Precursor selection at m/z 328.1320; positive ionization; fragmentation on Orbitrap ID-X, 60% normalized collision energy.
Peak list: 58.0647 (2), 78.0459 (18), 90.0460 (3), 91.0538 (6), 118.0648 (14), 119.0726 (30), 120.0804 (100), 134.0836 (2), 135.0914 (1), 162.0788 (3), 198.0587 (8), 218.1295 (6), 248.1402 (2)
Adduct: [M+H]+
Neutral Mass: 327.1253
Precursor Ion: C14H22N3O4S+
Fragments: 198.0587 C9H12NO2S+; 120.0804 C8H10N+; 119.0726 C8H9N+; 118.0648 C8H8N+; 78.0459 C6H6+
Diagnostic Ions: 91.0538 = benzyl/tropylium
Formula: C14H21N3O4S
Rdbe: 6
Groups: aniline nitrogen; sulfonamide; urea; benzene ring
Smiles: CN(c1cccc(CNC(=O)NC2(C)COC2)c1)S(C)(=O)=O
